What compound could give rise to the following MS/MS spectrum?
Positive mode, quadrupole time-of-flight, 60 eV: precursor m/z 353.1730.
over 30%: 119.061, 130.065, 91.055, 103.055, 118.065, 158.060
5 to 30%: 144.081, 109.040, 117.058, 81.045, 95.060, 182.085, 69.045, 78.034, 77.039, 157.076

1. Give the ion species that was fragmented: [M+H]+
2. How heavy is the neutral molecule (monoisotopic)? 352.1648
3. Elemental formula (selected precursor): C18H21N6O2+
4. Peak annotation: 119.061 C7H7N2+; 91.055 C7H7+; 81.045 C4H5N2+
5. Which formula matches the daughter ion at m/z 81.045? C4H5N2+
6. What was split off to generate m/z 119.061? C11H14N4O2
7. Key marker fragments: 77.039 = phenyl
8. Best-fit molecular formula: C18H20N6O2
9. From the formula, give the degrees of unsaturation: 12
10. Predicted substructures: amide; methoxy; benzene ring; pyrrolidine; imidazole
11. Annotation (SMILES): COC1CC(c2ncc[nH]2)N(C(=O)c2cn(-c3cccc(C)c3)nn2)C1
